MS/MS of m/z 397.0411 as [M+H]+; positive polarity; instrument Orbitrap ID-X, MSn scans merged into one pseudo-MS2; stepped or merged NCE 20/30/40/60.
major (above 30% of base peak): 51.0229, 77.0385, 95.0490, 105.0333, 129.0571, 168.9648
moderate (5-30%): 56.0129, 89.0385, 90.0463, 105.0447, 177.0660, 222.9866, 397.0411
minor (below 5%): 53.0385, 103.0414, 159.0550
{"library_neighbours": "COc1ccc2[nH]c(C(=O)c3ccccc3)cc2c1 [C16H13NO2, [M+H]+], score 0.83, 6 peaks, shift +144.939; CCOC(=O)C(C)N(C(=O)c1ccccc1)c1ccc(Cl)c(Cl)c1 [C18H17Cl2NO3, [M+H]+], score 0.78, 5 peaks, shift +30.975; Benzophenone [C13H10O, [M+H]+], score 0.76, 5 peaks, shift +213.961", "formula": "C17H13BrN6O", "rdbe": "14", "smiles": "Brc1ccccc1Cc1nnn(Cc2noc(-c3ccccc3)n2)n1"}
